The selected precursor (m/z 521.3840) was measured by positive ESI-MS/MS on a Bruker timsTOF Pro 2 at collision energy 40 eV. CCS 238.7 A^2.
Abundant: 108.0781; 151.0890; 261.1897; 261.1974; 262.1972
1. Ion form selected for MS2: [2M+H]+
2. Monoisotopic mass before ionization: 260.1889
3. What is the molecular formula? C16H24N2O
4. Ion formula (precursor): C32H49N4O2+
5. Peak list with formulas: 261.1974 C16H25N2O+
6. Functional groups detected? amide, aniline nitrogen, benzene ring
7. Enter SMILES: Cc1ccc(C(N)=O)cc1NCCCC1CCCC1
